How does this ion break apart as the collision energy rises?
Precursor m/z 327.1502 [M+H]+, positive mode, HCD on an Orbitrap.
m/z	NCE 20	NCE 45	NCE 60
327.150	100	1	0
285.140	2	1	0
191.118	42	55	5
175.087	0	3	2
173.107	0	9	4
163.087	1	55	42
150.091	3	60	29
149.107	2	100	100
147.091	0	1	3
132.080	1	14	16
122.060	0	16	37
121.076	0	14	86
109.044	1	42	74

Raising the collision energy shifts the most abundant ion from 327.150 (C19H20FN2O2+) to 149.107 (C9H13N2+).
FORMULA	C19H19FN2O2
SMILES	c1cc(NC(C)=O)c2c(c1)N(C(=O)Cc1cccc(F)c1)CCC2
